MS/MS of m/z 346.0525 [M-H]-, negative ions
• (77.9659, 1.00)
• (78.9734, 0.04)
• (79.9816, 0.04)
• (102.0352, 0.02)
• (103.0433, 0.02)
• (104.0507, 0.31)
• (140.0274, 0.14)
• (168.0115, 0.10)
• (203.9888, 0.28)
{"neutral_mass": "347.0594", "candidate_formulas": "C14H18ClNO5S (+1.0 ppm), C13H7F6N5 (-2.3 ppm), C10H16F2NO8P (+4.7 ppm); 102 CHNOPSFCl formulas within 10 ppm", "formula": "C14H18ClNO5S", "fragments": "203.9888 C7H7ClNO2S-; 168.0115 C7H6NO2S-; 104.0507 C7H6N-; 79.9816 H2NO2S-; 78.9734 HNO2S-; 77.9659 NO2S-", "rdbe": "6", "name": "2-[4-(2-chloro-4-methylbenzenesulfonamido)oxan-4-yl]acetic acid", "smiles": "Cc1ccc(S(=O)(=O)NC2(CC(=O)O)CCOCC2)c(Cl)c1", "instrument": "Bruker timsTOF Pro 2", "collision_energy": "60 eV", "ccs": "172.8"}
